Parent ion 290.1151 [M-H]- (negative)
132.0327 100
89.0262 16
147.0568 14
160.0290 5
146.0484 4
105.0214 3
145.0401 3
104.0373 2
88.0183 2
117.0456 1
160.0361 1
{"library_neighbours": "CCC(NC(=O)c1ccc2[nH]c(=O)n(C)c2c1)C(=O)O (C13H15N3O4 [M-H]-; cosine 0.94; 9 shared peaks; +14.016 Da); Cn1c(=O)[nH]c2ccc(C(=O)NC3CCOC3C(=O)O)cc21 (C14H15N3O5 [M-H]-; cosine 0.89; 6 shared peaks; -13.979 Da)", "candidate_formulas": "C14H17N3O4 (+1.6 ppm), C15H13N7 (-3.0 ppm), C12H22NO5P (-4.1 ppm), C12H22FN3S2 (-5.3 ppm); 24 CHNOPSFCl formulas within 10 ppm", "formula": "C14H17N3O4", "fragments": "160.0290 C8H4N2O2-; 147.0568 C8H7N2O-; 146.0484 C8H6N2O-; 132.0327 C7H4N2O-", "smiles": "CC(C)C(NC(=O)c1ccc2[nH]c(=O)n(C)c2c1)C(=O)O", "instrument": "Bruker timsTOF Pro 2", "collision_energy": "60 eV", "ccs": "187.7"}
